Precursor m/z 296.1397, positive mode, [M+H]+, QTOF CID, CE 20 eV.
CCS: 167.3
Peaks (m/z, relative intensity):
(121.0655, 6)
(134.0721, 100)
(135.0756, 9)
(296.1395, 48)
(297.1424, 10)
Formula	C17H17N3O2
Groups	amide, methoxy, benzene ring, imidazole
Smiles	COc1ccccc1CCC(=O)Nc1nc2ccccc2[nH]1
